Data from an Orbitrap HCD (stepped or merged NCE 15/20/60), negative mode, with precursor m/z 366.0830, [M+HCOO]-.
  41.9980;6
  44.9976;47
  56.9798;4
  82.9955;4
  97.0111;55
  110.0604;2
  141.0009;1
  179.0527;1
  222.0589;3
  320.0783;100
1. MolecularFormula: C16H19NO2S2
2. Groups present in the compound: amide, thiophene
3. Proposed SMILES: Cc1csc(C(=O)NC(c2cccs2)C2CCOCC2)c1
4. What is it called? 4-methyl-N-[(oxan-4-yl)(thiophen-2-yl)methyl]thiophene-2-carboxamide
